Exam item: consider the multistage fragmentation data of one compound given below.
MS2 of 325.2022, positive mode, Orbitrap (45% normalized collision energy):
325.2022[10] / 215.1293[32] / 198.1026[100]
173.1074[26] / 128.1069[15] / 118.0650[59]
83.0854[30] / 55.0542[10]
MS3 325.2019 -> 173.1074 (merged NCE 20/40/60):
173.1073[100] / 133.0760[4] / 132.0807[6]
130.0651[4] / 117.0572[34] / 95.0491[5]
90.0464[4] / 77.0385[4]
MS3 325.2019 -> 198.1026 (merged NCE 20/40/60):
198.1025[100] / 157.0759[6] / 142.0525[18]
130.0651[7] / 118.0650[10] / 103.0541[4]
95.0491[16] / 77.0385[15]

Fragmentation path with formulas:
C19H25N4O+ -(C8H12N2O)-> C11H13N2+
C19H25N4O+ -(C7H13NO)-> C12H12N3+
{"adduct": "[M+H]+", "formula": "C19H24N4O", "smiles": "Cc1nn(-c2ccccc2)c(C)c1C=NNC(=O)C1CCCCC1"}
